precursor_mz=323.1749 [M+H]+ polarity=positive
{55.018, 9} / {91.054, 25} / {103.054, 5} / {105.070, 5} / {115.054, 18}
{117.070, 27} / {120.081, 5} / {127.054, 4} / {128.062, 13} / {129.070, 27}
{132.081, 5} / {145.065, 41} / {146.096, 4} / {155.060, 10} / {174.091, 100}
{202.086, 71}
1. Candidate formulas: C10H20F2N8O2 (-0.3 ppm), C15H23ClN6 (+1.1 ppm), C20H22N2O2 (-1.6 ppm), C15H22F4N2O (+2.5 ppm), C13H22N8S (-3.7 ppm); 14 CHNOPSFCl formulas within 5 ppm
2. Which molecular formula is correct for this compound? C20H22N2O2
3. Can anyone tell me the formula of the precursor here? C20H23N2O2+
4. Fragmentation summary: 202.086 C12H12NO2+, 174.091 C11H12NO+, 145.065 C10H9O+
5. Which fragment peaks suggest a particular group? 91.054 = benzyl/tropylium
6. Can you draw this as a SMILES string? C1(c2ccccc2)CC(=O)N(CC(=O)Nc2ccc(C)c(C)c2)C1
7. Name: N-(3,4-dimethylphenyl)-2-(2-oxo-4-phenyl-1-pyrrolidinyl)acetamide
8. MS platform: Orbitrap ID-X, MSn scans merged into one pseudo-MS2
9. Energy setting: merged NCE 15/20/40/60
